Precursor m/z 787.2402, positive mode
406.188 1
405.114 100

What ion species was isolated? [2M+Na]+
Top-ranked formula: C17H17F3N4O3
MS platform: Bruker timsTOF Pro 2
Energy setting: 60 eV
CCS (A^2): 262.1
